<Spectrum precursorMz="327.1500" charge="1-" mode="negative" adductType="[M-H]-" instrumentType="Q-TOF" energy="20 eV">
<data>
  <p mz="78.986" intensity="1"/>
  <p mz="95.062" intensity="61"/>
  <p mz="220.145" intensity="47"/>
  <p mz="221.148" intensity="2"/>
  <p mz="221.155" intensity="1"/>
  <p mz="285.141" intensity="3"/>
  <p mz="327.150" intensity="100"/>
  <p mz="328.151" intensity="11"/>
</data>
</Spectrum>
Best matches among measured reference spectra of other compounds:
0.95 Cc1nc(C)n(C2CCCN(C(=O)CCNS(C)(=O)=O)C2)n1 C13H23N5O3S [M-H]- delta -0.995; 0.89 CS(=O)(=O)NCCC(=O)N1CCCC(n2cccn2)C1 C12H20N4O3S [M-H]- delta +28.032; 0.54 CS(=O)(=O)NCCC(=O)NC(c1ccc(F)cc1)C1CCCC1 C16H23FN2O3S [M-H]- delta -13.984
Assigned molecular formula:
C14H24N4O3S
Canonical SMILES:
Cc1cc(C)n(C2CCCN(C(=O)CCNS(C)(=O)=O)C2)n1
